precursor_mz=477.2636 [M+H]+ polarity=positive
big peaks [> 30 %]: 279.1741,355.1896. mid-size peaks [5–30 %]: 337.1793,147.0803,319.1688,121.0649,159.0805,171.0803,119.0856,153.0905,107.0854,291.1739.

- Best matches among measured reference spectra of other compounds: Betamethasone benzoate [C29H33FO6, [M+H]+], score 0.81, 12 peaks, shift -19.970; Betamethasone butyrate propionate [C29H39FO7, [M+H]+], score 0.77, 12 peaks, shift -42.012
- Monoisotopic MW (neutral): 476.2574
- Which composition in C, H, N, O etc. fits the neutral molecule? C27H37FO6
- Into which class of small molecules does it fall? Steroids and steroid derivatives / Hydroxysteroids
- Any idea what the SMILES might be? CCCCC(=O)OC1(C(=O)CO)C(C)CC2C3CCC4=CC(=O)C=CC4(C)C3(F)C(O)CC21C
- Proposed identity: Betamethasone valerate
- Instrument: Orbitrap ID-X, MSn scans merged into one pseudo-MS2
- CE: NCE 15/20/40/60 merged
